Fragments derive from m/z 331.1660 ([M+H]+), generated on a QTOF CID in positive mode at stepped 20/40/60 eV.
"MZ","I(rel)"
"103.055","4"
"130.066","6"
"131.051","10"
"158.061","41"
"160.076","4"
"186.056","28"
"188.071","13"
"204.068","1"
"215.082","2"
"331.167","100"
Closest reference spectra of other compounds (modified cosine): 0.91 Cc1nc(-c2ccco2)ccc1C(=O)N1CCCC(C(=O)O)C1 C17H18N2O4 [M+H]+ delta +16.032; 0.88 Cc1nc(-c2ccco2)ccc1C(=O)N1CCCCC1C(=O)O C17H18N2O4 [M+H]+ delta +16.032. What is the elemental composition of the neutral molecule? C18H22N2O4. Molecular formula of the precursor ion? C18H23N2O4+. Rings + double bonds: 9. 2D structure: Cc1nc2ccc(O)cc2cc1C(=O)NCC1(CCO)CCOC1. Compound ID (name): 6-hydroxy-N-{[3-(2-hydroxyethyl)oxolan-3-yl]methyl}-2-methylquinoline-3-carboxamide.
